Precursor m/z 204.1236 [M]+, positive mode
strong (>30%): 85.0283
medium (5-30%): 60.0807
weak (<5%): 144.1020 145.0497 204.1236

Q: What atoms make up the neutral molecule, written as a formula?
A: C9H18NO4+
Q: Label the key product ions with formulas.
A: 85.0283 C4H5O2+, 60.0807 C3H10N+
Q: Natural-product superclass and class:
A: Fatty acids > Fatty esters > Fatty acyl carnitines
Q: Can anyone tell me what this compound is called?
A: Acetyl-L-carnitine
Q: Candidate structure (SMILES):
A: CC(=O)OC(CC(=O)O)C[N+](C)(C)C
Q: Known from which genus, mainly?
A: Homo
Q: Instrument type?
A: Orbitrap ID-X
Q: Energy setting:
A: NCE 30%
